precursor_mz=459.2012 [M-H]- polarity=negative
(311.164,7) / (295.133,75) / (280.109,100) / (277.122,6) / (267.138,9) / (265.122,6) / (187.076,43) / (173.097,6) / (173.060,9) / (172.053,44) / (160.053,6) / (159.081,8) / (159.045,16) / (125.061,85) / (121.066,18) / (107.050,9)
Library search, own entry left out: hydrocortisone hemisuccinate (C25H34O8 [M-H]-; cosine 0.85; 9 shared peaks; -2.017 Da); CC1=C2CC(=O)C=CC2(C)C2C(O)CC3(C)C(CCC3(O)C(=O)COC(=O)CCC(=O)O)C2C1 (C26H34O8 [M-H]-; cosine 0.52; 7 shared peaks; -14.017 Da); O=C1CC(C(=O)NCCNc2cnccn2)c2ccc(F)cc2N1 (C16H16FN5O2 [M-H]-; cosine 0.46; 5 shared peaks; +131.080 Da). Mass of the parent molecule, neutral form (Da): 460.2097. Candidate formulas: C17H35F2N4O4PS (0.0 ppm), C15H34Cl2N8O4 (+1.0 ppm), C19H37ClO10 (+2.1 ppm), C25H32O8 (-2.7 ppm), C13H32N8O8S (+4.6 ppm); 94 CHNOPSFCl formulas within 5 ppm. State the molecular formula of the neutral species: C25H32O8. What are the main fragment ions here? 295.133 C19H19O3-, 280.109 C18H16O3-, 125.061 C7H9O2-. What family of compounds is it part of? Pregnane steroids. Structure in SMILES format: CC12CC(O)C3C(CCC4=CC(=O)C=CC43C)C1CCC2(O)C(=O)COC(=O)CCC(=O)O. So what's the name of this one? Prednisolone hemisuccinate. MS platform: Orbitrap ID-X. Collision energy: NCE 60.
